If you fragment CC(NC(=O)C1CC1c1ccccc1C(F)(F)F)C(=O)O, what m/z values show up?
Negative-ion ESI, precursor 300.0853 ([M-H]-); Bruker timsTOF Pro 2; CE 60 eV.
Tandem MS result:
strong (>30%): 88.0399 [C3H6NO2-] 125.0390 [C10H5-] 145.0276 [C7H4F3-]
medium (5-30%): 85.0076 105.0124 139.0413 [C7H7O3-] 142.0666 [C10H8N-] 145.0462 [C10H6F-] 151.0194 152.0493 170.0416 200.0546 212.0413
weak (<5%): 126.0330 140.0519 167.0367 168.0469 182.0504 186.0349
